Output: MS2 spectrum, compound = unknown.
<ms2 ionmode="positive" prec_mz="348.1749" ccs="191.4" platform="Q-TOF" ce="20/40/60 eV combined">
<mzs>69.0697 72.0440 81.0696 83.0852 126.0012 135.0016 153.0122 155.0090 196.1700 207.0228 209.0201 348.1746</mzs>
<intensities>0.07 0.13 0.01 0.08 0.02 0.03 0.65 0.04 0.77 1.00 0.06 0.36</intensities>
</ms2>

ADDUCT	[M+H]+
FORMULA	C18H25N3O2S
SMILES	O=C(CCn1cnc2sccc2c1=O)NCC1CCCCCCC1
NAME	N-(cyclooctylmethyl)-3-{4-oxo-3H,4H-thieno[2,3-d]pyrimidin-3-yl}propanamide
